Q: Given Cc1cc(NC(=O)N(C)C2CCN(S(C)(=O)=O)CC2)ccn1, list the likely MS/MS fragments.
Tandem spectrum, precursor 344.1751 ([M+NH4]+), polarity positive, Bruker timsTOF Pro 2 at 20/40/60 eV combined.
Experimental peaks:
	m/z = 344.177; int = 1000
	m/z = 179.098; int = 38
	m/z = 165.091; int = 38
	m/z = 164.083; int = 568
	m/z = 162.071; int = 81
	m/z = 148.057; int = 25
	m/z = 138.092; int = 23
	m/z = 136.076; int = 90
	m/z = 136.056; int = 23
	m/z = 124.056; int = 120
	m/z = 122.040; int = 276
	m/z = 108.081; int = 32
	m/z = 95.029; int = 61
	m/z = 93.070; int = 105
	m/z = 91.055; int = 64
	m/z = 77.039; int = 72
Collision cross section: 190.2
